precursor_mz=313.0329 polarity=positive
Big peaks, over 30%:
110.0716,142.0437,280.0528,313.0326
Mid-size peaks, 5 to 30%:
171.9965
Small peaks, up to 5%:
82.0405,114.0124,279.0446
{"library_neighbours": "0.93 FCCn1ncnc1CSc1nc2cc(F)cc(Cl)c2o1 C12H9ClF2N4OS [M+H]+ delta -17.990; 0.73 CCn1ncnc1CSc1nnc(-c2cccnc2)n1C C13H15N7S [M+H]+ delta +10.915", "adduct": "[M+H]+", "neutral_mass": "312.0248", "candidate_formulas": "C11H8F4O6 (-0.2 ppm), C12H10ClFN4OS (+2.7 ppm), C8H16Cl2F2N2O2S (-6.8 ppm), C10H14FO6PS (+7.5 ppm), C7H12F4N2O3S2 (+9.9 ppm); 89 CHNOPSFCl formulas within 10 ppm", "formula": "C12H10ClFN4OS", "fragments": "142.0437 C5H8N3S+, 110.0716 C5H8N3+, 82.0405 C3H4N3+", "smiles": "CCn1ncnc1CSc1nc2cc(F)cc(Cl)c2o1", "instrument": "Bruker timsTOF Pro 2", "collision_energy": "20 eV", "ccs": "167.1"}
